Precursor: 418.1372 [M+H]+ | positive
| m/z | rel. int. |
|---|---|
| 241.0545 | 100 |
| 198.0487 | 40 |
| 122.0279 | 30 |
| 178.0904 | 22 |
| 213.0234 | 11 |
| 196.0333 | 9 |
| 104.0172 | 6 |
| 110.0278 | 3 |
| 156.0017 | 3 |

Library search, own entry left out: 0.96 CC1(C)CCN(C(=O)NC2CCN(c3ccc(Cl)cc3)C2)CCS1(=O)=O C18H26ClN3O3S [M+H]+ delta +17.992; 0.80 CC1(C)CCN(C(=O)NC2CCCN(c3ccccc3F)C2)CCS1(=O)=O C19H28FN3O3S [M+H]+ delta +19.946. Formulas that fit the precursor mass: C18H25ClFN3O3S (+2.4 ppm), C17H27Cl2F2NO4 (+3.4 ppm), C20H24N3O3PS (+5.6 ppm), C12H23F4NO10 (+9.9 ppm); 180 CHNOPSFCl formulas within 10 ppm. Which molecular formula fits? C18H25ClFN3O3S. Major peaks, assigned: 241.0545 C11H11ClFN2O+, 213.0234 C9H7ClFN2O+, 198.0487 C10H10ClFN+, 178.0904 C7H16NO2S+, 122.0279 C3H8NO2S+. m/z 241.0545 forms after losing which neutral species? C7H15NO2S. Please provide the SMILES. CC1(C)CCN(C(=O)NC2CCN(c3ccc(Cl)c(F)c3)C2)CCS1(=O)=O. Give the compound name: N-[1-(4-chloro-3-fluorophenyl)pyrrolidin-3-yl]-7,7-dimethyl-1,1-dioxo-1lambda6,4-thiazepane-4-carboxamide. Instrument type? Bruker timsTOF Pro 2. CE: 40 eV. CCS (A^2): 193.6.
